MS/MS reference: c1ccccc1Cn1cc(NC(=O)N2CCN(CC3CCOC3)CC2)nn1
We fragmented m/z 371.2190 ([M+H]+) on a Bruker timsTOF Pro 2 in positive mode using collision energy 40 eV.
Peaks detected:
[91.0547, 999] C7H7+; [171.1495, 962] C9H19N2O+; [99.0923, 158] C5H11N2+; [201.0777, 67] C10H9N4O+; [84.0689, 21] C4H8N2+
